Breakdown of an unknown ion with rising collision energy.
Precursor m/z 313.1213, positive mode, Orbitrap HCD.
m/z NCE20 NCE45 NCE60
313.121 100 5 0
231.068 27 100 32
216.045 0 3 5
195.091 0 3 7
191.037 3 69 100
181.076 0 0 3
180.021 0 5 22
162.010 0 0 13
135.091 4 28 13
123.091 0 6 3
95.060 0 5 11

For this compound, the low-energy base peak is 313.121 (C17H18ClN4+) and the high-energy base peak is 191.037 (C10H8ClN2+).
Adduct	[M+H]+
Formula	C17H17ClN4
Smiles	C1C(Cn2cc(C)cn2)CN1c1ccc2cc(Cl)ccc2n1
Name	6-chloro-2-{3-[(4-methyl-1H-pyrazol-1-yl)methyl]azetidin-1-yl}quinoline
